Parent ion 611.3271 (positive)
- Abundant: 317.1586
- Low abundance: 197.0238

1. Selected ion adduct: [2M+Na]+
2. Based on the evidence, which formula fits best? C14H22N4O3
3. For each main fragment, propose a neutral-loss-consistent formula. 317.1586 C14H22N4NaO3+
4. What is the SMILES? CCC(CC)NC(=O)c1nnc2n1CC(C(=O)OC)CC2
5. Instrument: Bruker timsTOF Pro 2
6. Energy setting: 40 eV
7. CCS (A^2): 237.8
